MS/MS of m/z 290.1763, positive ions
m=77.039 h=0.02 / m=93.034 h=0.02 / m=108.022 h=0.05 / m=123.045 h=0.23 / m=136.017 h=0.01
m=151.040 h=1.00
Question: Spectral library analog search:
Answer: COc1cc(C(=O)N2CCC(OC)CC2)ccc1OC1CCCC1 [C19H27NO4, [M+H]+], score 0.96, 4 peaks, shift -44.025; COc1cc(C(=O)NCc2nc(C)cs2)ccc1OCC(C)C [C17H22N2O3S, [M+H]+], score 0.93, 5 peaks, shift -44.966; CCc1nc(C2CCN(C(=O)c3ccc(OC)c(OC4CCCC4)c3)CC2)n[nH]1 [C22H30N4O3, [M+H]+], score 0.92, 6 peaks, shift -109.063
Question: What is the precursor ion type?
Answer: [M+H-CH3OH]+
Question: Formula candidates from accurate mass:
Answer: C11H27N7O2S (+1.7 ppm), C18H27NO4 (+3.8 ppm), C16H24FN5O (-3.9 ppm), C13H25F2N5O2 (-7.5 ppm); 17 CHNOPSFCl formulas within 10 ppm
Question: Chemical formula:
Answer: C18H27NO4
Question: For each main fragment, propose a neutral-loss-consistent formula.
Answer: 151.040 C8H7O3+, 123.045 C7H7O2+, 108.022 C6H4O2+
Question: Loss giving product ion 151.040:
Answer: C9H17N
Question: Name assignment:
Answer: N-(2-cyclopropyl-2-methoxypropyl)-3-methoxy-4-(propan-2-yloxy)benzamide
Question: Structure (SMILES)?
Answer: COc1cc(C(=O)NCC(C)(OC)C2CC2)ccc1OC(C)C
Question: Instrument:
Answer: Bruker timsTOF Pro 2
Question: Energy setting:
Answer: 40 eV
